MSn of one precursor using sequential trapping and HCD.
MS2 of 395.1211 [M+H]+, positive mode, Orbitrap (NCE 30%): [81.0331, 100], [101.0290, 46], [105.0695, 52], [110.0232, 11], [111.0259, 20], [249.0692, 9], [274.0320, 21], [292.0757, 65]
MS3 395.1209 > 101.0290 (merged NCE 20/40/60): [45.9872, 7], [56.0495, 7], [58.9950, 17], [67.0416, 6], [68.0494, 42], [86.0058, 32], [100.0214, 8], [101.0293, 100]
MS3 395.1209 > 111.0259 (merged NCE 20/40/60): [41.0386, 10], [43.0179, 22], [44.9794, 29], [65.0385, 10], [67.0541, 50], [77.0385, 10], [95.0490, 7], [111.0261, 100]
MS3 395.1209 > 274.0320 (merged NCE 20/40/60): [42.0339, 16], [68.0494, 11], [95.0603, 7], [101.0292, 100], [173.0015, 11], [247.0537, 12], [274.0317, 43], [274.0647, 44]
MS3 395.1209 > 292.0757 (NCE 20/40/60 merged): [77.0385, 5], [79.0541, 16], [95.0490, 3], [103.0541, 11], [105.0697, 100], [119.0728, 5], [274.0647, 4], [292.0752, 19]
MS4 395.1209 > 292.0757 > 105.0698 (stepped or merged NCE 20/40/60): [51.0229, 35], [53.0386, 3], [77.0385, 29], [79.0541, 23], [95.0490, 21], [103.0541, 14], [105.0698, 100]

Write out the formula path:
C17H23N4O3S2+ -(C13H16N3O3S)-> C4H7NS+
C17H23N4O3S2+ -(C4H9NS)-> C13H14N3O3S+ -(C5H5N3O3S)-> C8H9+
FORMULA: C17H22N4O3S2
SMILES: Cn1cc(C(=O)NCCc2ccccc2)c(S(=O)(=O)N2CCSCC2)n1
NAME: 1-METHYL-N-(2-PHENYLETHYL)-3-(THIOMORPHOLINE-4-SULFONYL)-1H-PYRAZOLE-4-CARBOXAMIDE
